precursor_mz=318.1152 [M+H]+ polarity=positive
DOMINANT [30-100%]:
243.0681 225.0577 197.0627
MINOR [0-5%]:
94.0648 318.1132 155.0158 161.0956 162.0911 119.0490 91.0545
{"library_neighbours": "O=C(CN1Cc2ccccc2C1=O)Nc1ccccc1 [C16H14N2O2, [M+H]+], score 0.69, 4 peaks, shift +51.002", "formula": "C17H19NO3S", "name": "N-phenyl-4-tosylbutanamide", "smiles": "Cc1ccc(S(=O)(=O)CCCC(=O)Nc2ccccc2)cc1", "instrument": "Orbitrap ID-X", "collision_energy": "NCE 20"}
